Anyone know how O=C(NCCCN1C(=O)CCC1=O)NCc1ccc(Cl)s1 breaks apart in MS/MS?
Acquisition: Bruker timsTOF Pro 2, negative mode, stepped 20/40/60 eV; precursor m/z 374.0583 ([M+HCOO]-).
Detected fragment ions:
{107.9907, 84} C5H2NS-
{110.0068, 1000} C5H4NS-
{137.0703, 40} C7H9N2O-
{155.0817, 41} C7H11N2O2-
{181.0614, 285} C8H9N2O3-
{227.9890, 506}
{292.0749, 743} C13H14N3O3S-
{328.0519, 654} C13H15ClN3O3S-
{374.0586, 55}
